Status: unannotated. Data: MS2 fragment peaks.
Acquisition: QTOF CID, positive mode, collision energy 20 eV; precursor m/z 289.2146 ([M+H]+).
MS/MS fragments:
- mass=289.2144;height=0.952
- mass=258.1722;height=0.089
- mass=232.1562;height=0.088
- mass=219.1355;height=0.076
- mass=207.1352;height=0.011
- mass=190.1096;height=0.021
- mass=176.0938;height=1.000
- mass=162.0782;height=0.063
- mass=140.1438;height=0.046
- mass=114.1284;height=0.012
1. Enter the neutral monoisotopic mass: 288.2062
2. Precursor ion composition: C15H25N6+
3. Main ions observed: 258.1722 C14H20N5+, 232.1562 C12H18N5+, 219.1355 C10H15N6+, 176.0938 C8H10N5+, 162.0782 C7H8N5+, 140.1438 C9H18N+
4. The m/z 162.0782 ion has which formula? C7H8N5+
5. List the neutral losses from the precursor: CH5N (methylamine) to 258.1722
6. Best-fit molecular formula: C15H24N6
7. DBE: 7
8. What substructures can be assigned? tertiary amine, aniline nitrogen, piperazine, imidazole, pyrimidine
9. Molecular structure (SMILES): CN1CCN(c2ncnc3c2ncn3C)CC1C(C)(C)C
